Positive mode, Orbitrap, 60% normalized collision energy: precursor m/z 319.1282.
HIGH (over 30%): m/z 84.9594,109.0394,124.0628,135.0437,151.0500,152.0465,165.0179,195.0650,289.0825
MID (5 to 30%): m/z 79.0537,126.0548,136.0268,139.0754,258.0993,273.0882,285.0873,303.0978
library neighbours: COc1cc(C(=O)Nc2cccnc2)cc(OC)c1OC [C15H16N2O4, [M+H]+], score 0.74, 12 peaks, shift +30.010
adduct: [M+H]+
neutral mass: 318.1216
candidate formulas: C16H18N2O5 (-2.0 ppm), C15H24FO2PS (-3.0 ppm), C11H21F3N2O3S (-4.9 ppm); 26 CHNOPSFCl formulas within 5 ppm
formula: C16H18N2O5
diagnostic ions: 135.0437 = methylenedioxybenzyl or methoxybenzoyl
smiles: c1(OC)c(OC)cc(C(=O)Nc2ccc(OC)nc2)cc1OC
